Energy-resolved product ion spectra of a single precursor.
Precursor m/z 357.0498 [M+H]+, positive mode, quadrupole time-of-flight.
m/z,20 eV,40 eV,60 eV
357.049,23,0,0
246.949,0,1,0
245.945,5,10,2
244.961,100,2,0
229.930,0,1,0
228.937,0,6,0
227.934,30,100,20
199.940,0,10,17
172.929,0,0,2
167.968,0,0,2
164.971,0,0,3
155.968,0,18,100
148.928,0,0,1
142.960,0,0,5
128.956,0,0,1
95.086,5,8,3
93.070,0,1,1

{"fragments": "244.961 C8H6ClN2OS2+, 227.934 C8H3ClNOS2+, 199.940 C7H3ClNS2+", "formula": "C15H17ClN2O2S2", "smiles": "O=C(NC1CCC(CO)CC1)c1csc(-c2ccc(Cl)s2)n1"}
